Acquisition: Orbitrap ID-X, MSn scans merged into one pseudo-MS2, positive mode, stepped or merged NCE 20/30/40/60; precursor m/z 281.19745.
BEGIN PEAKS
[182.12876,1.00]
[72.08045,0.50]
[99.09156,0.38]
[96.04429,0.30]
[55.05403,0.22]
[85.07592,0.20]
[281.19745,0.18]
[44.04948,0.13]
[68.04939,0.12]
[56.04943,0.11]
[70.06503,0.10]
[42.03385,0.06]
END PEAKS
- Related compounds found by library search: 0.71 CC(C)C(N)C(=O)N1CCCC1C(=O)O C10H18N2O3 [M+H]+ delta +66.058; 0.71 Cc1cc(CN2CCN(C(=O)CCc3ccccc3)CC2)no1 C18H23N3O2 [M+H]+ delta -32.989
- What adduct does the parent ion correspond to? [M+H]+
- what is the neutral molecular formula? C14H24N4O2
- Class-specific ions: 72.08045 = valine immonium
- SMILES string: Cc1cc(CN2CCN(C(=O)C(N)C(C)C)CC2)on1
